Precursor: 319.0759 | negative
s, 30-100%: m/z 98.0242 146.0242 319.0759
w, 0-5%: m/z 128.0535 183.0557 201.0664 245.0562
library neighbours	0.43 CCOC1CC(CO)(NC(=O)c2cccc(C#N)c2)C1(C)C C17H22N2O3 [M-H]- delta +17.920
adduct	[M-H]-
candidate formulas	C15H16N2O4S (+0.3 ppm), C10H14ClF5N4 (+1.4 ppm), C23H12O2 (-1.7 ppm), C8H11ClF2N10 (+2.2 ppm), C10H16F4N2O3S (+4.4 ppm); 43 CHNOPSFCl formulas within 5 ppm
formula	C15H16N2O4S
precursor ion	C15H15N2O4S-
fragments	146.0242 C8H4NO2-, 98.0242 C4H4NO2-
smiles	c1ccc2c(c1)C(=O)N(CC1NC(C(=O)O)C(C)(C)S1)C2=O
instrument	Orbitrap ID-X
collision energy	15% (normalized)
